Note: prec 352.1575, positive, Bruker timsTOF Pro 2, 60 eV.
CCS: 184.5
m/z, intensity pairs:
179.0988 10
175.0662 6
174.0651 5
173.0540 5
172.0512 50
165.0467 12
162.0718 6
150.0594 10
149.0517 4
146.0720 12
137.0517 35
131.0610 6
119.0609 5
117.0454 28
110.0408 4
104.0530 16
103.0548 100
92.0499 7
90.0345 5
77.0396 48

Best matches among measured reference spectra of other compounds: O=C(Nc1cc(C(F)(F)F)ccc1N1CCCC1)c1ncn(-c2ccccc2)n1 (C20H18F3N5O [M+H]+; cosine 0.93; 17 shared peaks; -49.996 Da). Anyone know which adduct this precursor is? [M+H]+. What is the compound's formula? C19H18FN5O. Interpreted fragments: 179.0988 C10H12FN2+; 172.0512 C9H6N3O+; 165.0467 C8H6FN2O+; 150.0594 C8H7FN2+; 137.0517 C7H6FN2+. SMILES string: O=C(Nc1c(F)cccc1N1CCCC1)c1ncn(-c2ccccc2)n1.
